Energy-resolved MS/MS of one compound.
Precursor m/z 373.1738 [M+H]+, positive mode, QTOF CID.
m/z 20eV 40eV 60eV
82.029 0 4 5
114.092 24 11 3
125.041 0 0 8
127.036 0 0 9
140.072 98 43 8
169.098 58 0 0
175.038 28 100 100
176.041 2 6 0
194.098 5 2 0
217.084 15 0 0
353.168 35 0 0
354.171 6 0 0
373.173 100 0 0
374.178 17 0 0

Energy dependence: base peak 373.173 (C18H24F3N2O3+) at low CE -> 175.038 (C8H6F3O+) at high CE.
Q: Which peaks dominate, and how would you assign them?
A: 353.168 C18H23F2N2O3+; 217.084 C11H12F3O+; 175.038 C8H6F3O+; 114.092 C6H12NO+
Q: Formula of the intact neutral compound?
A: C18H23F3N2O3
Q: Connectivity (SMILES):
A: FC(F)(F)c1cc(OC(C)C)ccc1CNC(=O)N1CC2CCC(C1)O2
Q: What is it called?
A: N-{[4-(propan-2-yloxy)-2-(trifluoromethyl)phenyl]methyl}-8-oxa-3-azabicyclo[3.2.1]octane-3-carboxamide
